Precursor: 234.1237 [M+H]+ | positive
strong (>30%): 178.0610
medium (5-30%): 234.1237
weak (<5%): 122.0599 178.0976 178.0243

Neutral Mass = 233.1164
Formula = C12H15N3O2
Fragments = 178.0610 C8H8N3O2+
Groups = carboxylic acid; pyridine; pyrazole
Smiles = CCC(C)n1ncc2c(C(=O)O)cc(C)nc21
Instrument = Orbitrap ID-X
Collision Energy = 30% (normalized)
